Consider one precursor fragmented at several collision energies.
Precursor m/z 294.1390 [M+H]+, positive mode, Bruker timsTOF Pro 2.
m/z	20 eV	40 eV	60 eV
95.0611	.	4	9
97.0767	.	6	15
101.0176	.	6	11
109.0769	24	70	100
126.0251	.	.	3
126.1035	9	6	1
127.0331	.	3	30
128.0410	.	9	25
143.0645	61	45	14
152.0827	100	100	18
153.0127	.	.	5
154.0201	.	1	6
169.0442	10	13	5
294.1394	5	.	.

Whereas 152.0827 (C7H10N3O+) is the most intense fragment under gentle conditions, 109.0769 (C6H9N2+) prevails under harsh ones.
1. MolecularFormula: C13H19N5OS
2. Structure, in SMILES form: Cc1cc(CNC(=O)Nc2ncc(C(C)C)s2)n(C)n1
